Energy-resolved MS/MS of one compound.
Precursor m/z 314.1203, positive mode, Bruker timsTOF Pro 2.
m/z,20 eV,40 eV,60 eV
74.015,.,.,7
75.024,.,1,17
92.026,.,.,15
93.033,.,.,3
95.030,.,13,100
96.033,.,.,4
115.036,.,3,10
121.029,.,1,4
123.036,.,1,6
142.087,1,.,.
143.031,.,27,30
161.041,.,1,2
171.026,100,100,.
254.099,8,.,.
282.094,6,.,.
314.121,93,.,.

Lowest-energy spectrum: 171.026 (C8H5F2O2+) on top. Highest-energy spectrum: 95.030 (C6H4F+) on top.
1. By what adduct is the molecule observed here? [M+H]+
2. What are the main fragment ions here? 171.026 C8H5F2O2+; 143.031 C7H5F2O+; 115.036 C6H5F2+; 95.030 C6H4F+; 92.026 C6H4O+
3. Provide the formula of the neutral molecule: C15H17F2NO4
4. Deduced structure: COC(=O)C1CCN(C(=O)c2cccc(OC(F)F)c2)CC1
